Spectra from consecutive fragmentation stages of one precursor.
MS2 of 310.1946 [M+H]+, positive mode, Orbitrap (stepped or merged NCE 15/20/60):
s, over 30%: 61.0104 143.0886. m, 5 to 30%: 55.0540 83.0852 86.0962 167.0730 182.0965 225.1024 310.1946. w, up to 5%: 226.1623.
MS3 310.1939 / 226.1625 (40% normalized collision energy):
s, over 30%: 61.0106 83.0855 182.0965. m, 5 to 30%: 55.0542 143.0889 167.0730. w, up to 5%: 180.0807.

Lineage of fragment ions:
C16H28N3OS+, minus C3H4N2O gives C13H24NS+
1. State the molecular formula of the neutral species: C16H27N3OS
2. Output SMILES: Cc1nc(C2(NCCSC3CCCCC3)CCCC2)no1
